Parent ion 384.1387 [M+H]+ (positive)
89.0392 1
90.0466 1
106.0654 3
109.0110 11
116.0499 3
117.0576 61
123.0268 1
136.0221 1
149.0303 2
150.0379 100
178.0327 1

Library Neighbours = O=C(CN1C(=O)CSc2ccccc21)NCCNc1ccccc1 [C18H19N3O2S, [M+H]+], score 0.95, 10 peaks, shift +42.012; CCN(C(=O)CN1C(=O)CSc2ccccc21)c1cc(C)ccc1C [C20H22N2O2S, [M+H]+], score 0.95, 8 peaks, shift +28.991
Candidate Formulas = C12H23ClFN7O2S (+2.0 ppm), C20H21N3O3S (+2.8 ppm), C9H18F5N7O4 (-6.8 ppm); 112 CHNOPSFCl formulas within 10 ppm
Formula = C20H21N3O3S
Smiles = O=C(CN1C(=O)CSc2ccccc21)Nc1ccccc1N1CCOCC1
Instrument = Bruker timsTOF Pro 2
Collision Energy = 60 eV
Ccs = 184.3
